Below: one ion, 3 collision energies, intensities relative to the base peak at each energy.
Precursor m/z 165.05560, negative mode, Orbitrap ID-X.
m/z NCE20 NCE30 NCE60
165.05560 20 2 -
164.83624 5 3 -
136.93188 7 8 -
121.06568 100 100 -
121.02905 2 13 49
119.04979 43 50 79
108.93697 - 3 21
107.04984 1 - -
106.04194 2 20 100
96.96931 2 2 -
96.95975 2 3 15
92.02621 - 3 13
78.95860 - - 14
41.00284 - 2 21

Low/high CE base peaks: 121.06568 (C8H9O-) / 106.04194 (C7H6O-).
1. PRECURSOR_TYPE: [M-H]-
2. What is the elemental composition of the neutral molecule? C9H10O3
3. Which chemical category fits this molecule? Phenylpropanoids and polyketides / Phenylpropanoic acids
4. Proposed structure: O=C(O)CCc1cccc(O)c1
5. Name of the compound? 3-(3-hydroxyphenyl)propanoic acid
